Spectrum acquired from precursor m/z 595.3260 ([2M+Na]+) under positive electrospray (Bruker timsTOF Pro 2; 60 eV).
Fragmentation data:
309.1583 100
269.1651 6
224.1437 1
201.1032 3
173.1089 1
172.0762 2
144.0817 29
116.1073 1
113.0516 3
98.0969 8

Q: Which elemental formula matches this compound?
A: C17H22N2O2
Q: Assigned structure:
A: O=C(Cc1c[nH]c2cc(C)ccc12)NCC1CCCC1O
Q: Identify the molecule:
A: N-[(2-hydroxycyclopentyl)methyl]-2-(6-methyl-1H-indol-3-yl)acetamide
